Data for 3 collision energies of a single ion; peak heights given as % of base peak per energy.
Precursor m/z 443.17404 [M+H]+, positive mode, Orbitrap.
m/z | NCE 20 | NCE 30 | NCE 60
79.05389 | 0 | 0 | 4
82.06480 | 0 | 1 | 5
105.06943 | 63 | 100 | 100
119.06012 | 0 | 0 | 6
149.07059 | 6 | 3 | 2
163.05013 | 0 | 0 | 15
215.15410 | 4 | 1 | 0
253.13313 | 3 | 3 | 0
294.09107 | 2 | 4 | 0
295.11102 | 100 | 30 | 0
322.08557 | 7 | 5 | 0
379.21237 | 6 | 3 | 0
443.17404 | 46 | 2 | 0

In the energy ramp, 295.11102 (C14H19N2O3S+) starts as the base peak and 105.06943 (C8H9+) ends as it.
FRAGMENTS: 295.11102 C14H19N2O3S+, 105.06943 C8H9+
FORMULA: C22H26N4O4S
SMILES: Cc1cccc(CNC(=O)C2CCN(S(=O)(=O)c3ccc(-c4cc(C)[nH]n4)o3)CC2)c1
NAME: 1-{[5-(3-METHYL-1H-PYRAZOL-5-YL)FURAN-2-YL]SULFONYL}-N-[(3-METHYLPHENYL)METHYL]PIPERIDINE-4-CARBOXAMIDE
